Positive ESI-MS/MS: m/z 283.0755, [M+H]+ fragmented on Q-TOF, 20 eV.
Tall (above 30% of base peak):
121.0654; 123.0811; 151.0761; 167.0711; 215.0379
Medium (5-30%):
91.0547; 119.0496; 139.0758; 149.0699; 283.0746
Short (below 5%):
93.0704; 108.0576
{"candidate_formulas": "C11H12FN4O2P (+0.1 ppm), C12H14N2O4S (+2.8 ppm), C14H16Cl2N2 (-2.9 ppm), C9H13ClF2N4O2 (-4.6 ppm), C6H14ClF3N4O3 (-8.6 ppm); 43 CHNOPSFCl formulas within 10 ppm", "formula": "C12H14N2O4S", "fragments": "215.0379 C9H11O4S+, 151.0761 C9H11O2+, 123.0811 C8H11O+", "smiles": "COc1cc(S(=O)(=O)n2ccnc2)c(OC)cc1C", "name": "1-(2,5-dimethoxy-4-methylbenzenesulfonyl)-1H-imidazole"}
